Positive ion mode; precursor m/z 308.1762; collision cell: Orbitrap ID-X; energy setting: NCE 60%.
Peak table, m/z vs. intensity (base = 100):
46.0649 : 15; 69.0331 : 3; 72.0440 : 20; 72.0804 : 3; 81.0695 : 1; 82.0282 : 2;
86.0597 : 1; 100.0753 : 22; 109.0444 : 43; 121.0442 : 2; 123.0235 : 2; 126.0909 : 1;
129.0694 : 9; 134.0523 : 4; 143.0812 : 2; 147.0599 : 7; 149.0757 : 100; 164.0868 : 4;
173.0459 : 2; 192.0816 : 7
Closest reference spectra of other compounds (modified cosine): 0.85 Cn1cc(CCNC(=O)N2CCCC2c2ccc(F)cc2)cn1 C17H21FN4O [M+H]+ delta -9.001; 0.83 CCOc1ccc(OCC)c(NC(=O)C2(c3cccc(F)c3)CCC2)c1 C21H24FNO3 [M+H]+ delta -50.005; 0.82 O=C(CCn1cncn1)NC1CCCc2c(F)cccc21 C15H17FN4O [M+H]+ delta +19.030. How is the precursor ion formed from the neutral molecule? [M+H]+. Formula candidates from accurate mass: C19H21N3O (+1.5 ppm), C11H22F5N3O (+2.0 ppm), C16H22FN3O2 (-2.2 ppm), C9H19F2N9O (+2.8 ppm), C11H25N5O3S (+3.6 ppm); 9 CHNOPSFCl formulas within 5 ppm. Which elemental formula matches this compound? C16H22FN3O2. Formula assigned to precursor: C16H23FN3O2+. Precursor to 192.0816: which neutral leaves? C5H12N2O. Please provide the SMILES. C1CCN(C(=O)NCCC(=O)N(C)C)C1c1cccc(F)c1.
